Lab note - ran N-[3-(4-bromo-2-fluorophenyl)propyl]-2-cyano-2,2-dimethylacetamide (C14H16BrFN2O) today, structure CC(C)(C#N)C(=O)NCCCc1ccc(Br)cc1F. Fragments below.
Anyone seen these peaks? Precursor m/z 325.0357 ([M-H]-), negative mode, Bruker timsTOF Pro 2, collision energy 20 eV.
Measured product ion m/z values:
DOMINANT (30-100%): 68.051 [C4H6N-] / 78.919 [Br-] / 255.978 [C10H8BrFNO-] / 325.036 [C14H15BrFN2O-]
INTERMEDIATE (5-30%): 235.974 [C10H7BrNO-] / 257.980
